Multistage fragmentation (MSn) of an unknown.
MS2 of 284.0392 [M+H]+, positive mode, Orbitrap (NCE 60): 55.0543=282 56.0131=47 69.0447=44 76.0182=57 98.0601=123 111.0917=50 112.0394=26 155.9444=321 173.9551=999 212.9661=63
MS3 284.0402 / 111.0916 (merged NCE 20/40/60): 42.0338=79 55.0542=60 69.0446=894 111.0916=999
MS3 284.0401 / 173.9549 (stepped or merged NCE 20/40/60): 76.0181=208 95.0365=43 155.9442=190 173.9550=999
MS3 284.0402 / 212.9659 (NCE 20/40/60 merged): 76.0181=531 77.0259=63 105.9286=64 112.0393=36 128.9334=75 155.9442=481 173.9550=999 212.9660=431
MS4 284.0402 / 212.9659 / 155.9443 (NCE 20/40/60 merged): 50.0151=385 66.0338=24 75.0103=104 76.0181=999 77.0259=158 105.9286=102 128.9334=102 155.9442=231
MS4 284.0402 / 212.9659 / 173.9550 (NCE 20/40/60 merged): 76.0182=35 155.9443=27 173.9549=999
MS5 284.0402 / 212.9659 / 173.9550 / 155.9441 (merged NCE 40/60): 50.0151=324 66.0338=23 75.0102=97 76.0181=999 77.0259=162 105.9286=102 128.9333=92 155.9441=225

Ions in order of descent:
C11H15BrN3O+, minus C5H4BrNO gives C6H11N2+
C11H15BrN3O+, minus C4H9N gives C7H6BrN2O+, minus C2H3NO gives C5H3BrN+
C11H15BrN3O+, minus C4H9N gives C7H6BrN2O+, minus C2HN gives C5H5BrNO+, minus H2O gives C5H3BrN+
1. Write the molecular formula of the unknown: C11H14BrN3O
2. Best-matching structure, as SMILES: CN(C(=O)N1CCCC1)c1ccc(Br)cn1
